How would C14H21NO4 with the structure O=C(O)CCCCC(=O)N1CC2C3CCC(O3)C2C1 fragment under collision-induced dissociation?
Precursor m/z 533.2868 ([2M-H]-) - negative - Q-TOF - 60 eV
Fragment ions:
strong (>30%): 83.050 266.140
medium (5-30%): 81.034 127.038 248.129
weak (<5%): 166.123
Collision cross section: 233.3
